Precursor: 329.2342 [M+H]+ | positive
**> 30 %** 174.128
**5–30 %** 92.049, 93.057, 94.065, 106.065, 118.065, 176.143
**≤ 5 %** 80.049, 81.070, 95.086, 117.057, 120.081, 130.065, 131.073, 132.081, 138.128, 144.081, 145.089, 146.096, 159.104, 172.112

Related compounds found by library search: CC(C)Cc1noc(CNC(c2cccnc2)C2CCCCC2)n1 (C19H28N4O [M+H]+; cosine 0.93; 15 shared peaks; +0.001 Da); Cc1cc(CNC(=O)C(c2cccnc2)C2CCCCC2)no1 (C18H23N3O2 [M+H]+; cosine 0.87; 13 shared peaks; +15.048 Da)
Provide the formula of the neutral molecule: C19H28N4O
Hydrogen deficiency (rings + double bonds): 8
Chemical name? [cyclohexyl(pyridin-3-yl)methyl][1-(3-propyl-1,2,4-oxadiazol-5-yl)ethyl]amine
SMILES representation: CCCc1noc(C(C)NC(c2cccnc2)C2CCCCC2)n1
Instrument: Bruker timsTOF Pro 2
CE: 40 eV
Collision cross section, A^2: 186.7
